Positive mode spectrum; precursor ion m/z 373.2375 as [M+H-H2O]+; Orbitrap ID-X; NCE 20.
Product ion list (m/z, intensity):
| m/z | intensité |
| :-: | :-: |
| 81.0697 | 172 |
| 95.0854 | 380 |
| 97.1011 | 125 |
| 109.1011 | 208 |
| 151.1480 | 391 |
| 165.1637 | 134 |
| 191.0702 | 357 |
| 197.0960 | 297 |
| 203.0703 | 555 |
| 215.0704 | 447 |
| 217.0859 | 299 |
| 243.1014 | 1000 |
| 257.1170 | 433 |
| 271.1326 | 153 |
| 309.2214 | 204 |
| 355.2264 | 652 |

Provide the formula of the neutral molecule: C23H34O5. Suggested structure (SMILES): CCCCCC(O)CCC1C(O)CC2Cc3c(cccc3OCC(=O)O)CC21. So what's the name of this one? Treprostinil.
